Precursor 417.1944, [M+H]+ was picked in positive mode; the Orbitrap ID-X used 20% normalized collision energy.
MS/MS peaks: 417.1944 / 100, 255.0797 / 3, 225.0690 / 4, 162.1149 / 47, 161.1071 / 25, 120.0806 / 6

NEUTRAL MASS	416.1882
CANDIDATE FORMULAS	C18H26F2N4O5 (0.0 ppm), C14H25FN10O2S (+1.1 ppm), C21H28N4O3S (-2.6 ppm), C12H30FN8O3PS (-2.9 ppm), C17H30ClN6O2P (+3.6 ppm); 65 CHNOPSFCl formulas within 5 ppm
FORMULA	C21H28N4O3S
FRAGMENTS	225.0690 C10H13N2O2S+; 162.1149 C10H14N2+; 161.1071 C10H13N2+; 120.0806 C8H10N+
GROUPS	lactam, aniline nitrogen, sulfonamide, benzene ring, piperazine
SMILES	CC(C)CN1CCn2cc(S(=O)(=O)N3CCN(c4ccccc4)CC3)cc2C1=O
NAME	2-(2-METHYLPROPYL)-7-[(4-PHENYLPIPERAZIN-1-YL)SULFONYL]-1H,2H,3H,4H-PYRROLO[1,2-A]PYRAZIN-1-ONE
